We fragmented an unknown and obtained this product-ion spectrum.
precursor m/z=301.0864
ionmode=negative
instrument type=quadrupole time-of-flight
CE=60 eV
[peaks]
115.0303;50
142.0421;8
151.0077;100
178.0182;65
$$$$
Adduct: [M-H]-
Neutral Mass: 302.0934
Formula: C15H15ClN4O
Groups: aniline nitrogen; benzene ring; aryl chloride
Smiles: Cc1noc(C)c1C(C)Nc1cnc2cc(Cl)ccc2n1
